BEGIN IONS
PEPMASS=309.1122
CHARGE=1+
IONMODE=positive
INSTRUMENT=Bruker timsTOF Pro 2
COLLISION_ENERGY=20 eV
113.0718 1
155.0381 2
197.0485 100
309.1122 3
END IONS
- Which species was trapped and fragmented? [M+H]+
- Formula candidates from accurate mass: C13H22Cl2N2O2 (-3.0 ppm), C14H17ClN4O2 (+3.0 ppm), C9H14F6N4O (-7.3 ppm); 52 CHNOPSFCl formulas within 10 ppm
- Give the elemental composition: C14H17ClN4O2
- Molecular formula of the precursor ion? C14H18ClN4O2+
- Fragment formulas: 197.0485 C9H10ClN2O+
- What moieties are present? amide, aniline nitrogen, benzene ring, aryl chloride
- What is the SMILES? CCCc1noc(CNc2cc(NC(C)=O)ccc2Cl)n1
- Assigned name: N-(4-chloro-3-{[(3-propyl-1,2,4-oxadiazol-5-yl)methyl]amino}phenyl)acetamide
